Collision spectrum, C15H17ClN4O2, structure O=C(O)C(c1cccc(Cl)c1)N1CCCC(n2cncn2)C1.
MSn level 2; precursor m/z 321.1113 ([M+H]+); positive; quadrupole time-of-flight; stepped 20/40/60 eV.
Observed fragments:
77.0394	28
84.0816	29
113.0157	24
125.0159	3
141.0106	29
153.1143	3
169.0058	19
198.0323	3
206.0738	10
252.0790	100
275.1064	4
321.1119	28
CCS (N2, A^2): 175.7
